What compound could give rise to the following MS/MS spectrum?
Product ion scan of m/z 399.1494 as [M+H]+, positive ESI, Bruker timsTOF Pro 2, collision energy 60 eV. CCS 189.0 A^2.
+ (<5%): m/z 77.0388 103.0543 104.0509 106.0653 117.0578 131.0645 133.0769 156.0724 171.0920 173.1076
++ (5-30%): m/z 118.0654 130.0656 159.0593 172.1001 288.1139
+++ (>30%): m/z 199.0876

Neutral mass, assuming [M+H]+: 399.1494 - 1.0073 = 398.1421 Da.
With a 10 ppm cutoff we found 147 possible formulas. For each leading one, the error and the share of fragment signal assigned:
C13H22N10OS2 +0.4 ppm, 96%
C17H23FN4O4S -0.7 ppm, 100%
C11H24FN8O3PS +1.9 ppm, 100%
C18H27N2O4PS -2.0 ppm, 100%
C20H22N4O3S +2.2 ppm, 99%
Candidates C20H22N4O3S and C17H23FN4O4S explain the spectrum equally; C20H22N4O3S is correct (+2.2 ppm, RDBE 12).
Key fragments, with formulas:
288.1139 C18H14N3O+, loss of C2H9NO2S
199.0876 C12H11N2O+, loss of C8H12N2O2S
172.1001 C11H12N2+, loss of C9H11N2O3S
159.0593 C6H11N2OS+, loss of C14H12N2O2
118.0654 C8H8N+, loss of C12H15N3O3S
Assign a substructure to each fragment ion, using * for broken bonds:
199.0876 *C(=O)c1c(C)nn(-c2ccccc2)c1C
172.1001 *c1c(C)nn(-c2ccccc2)c1C
The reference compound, CNS(=O)(=O)c1cc(NC(=O)c2c(C)nn(-c3ccccc3)c2C)ccc1C, has the formula C20H22N4O3S.
